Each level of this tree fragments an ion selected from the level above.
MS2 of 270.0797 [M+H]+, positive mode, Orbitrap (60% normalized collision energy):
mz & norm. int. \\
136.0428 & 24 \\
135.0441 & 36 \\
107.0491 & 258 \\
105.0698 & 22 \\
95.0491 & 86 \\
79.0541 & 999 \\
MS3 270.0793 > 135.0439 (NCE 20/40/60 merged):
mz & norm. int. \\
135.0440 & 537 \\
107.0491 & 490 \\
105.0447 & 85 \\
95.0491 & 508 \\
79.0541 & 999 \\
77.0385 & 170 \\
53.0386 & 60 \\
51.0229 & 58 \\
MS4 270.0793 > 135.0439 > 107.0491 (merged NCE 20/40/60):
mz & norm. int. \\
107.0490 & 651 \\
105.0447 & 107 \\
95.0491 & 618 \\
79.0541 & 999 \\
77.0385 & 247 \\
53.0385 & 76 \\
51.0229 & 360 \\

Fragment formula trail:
C12H16NO4S+ -(C4H9NO2S)-> C8H7O2+ -(CO)-> C7H7O+
FORMULA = C12H15NO4S
SMILES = c1ccc(C(C(=O)O)N2CCS(=O)(=O)CC2)cc1
